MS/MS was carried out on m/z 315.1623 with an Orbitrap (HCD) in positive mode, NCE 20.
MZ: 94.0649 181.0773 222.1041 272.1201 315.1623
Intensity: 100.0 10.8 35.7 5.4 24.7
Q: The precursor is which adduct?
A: [M+H]+
Q: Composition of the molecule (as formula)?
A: C17H19FN4O
Q: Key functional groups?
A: amide, tertiary amine, pyridine, piperazine, aryl fluoride
Q: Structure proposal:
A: Cc1nc(C(=O)N2CCN(Cc3cccnc3)CC2)ccc1F
